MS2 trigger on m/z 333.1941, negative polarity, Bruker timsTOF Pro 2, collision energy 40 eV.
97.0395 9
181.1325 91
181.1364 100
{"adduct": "[M-H]-", "neutral_mass": "334.2005", "candidate_formulas": "C17H26N4O3 (+2.7 ppm), C17H34O2S2 (+4.1 ppm), C17H26F4N2 (-5.5 ppm), C14H30N4O3S (-7.4 ppm), C12H24F2N8O (-8.2 ppm); 20 CHNOPSFCl formulas within 10 ppm", "formula": "C17H26N4O3", "smiles": "Cc1noc(CCCC(=O)NC2(C(=O)NCC3CC3)CCCC2)n1"}
